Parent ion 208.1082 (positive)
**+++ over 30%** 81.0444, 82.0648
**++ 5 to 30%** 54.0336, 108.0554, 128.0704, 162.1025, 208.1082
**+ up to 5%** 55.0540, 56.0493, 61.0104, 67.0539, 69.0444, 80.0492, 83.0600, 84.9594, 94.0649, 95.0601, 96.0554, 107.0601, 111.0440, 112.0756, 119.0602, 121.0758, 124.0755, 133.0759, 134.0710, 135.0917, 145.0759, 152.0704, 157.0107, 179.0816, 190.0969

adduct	[M+H]+
neutral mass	207.1008
formula	C10H13N3O2
precursor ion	C10H14N3O2+
rdbe	6
groups	carboxylic acid; piperidine
smiles	O=C(O)C1CCN(c2cnccn2)CC1
instrument	Orbitrap ID-X
collision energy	45% (normalized)
